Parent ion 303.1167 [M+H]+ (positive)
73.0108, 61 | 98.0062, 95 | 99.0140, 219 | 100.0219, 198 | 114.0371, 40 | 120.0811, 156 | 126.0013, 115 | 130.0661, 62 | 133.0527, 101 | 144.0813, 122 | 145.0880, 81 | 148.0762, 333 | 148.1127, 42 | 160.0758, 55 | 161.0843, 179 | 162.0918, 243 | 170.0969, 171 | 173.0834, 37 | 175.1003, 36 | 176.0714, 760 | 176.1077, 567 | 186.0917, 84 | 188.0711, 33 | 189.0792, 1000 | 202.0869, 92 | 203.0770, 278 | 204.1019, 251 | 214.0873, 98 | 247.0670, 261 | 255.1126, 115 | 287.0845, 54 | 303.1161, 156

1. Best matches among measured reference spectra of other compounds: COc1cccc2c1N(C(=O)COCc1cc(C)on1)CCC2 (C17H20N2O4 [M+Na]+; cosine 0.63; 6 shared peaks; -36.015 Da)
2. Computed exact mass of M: 302.1089
3. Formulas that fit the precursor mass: C16H18N2O2S (+1.7 ppm), C8H14F4N6O2 (-6.7 ppm), C8H17ClF2N6O2 (+8.2 ppm); 49 CHNOPSFCl formulas within 10 ppm
4. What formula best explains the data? C16H18N2O2S
5. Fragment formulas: 189.0792 C11H11NO2+, 176.1077 C11H14NO+, 176.0714 C10H10NO2+
6. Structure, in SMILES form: COc1ccc(C)c2c1N(C(=O)c1cnc(C)s1)CCC2
7. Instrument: Bruker timsTOF Pro 2
8. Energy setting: 40 eV
9. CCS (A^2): 169.3
